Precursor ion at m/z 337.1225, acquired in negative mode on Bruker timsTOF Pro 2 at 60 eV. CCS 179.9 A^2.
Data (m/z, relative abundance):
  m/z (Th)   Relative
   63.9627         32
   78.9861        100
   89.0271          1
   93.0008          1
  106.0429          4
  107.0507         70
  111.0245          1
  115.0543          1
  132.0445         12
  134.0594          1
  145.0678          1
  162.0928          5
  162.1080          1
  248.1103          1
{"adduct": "[M-H]-", "formula": "C16H22N2O4S", "groups": "urea; benzene ring; pyrrolidine", "name": "3-methanesulfonyl-N-[(4S)-8-methyl-3,4-dihydro-2H-1-benzopyran-4-yl]pyrrolidine-1-carboxamide", "smiles": "Cc1cccc2c1OCCC2NC(=O)N1CCC(S(C)(=O)=O)C1"}
